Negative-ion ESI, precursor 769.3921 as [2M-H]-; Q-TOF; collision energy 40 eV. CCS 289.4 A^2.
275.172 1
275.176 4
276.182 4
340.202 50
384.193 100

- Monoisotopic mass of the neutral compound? 385.2002
- What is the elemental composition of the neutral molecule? C21H27N3O4
- Product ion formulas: 384.193 C21H26N3O4-, 340.202 C20H26N3O2-
- Report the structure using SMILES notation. COCCC1(CNC(=O)c2ccc(-n3ncc(C(=O)O)c3C)cc2)CCCC1
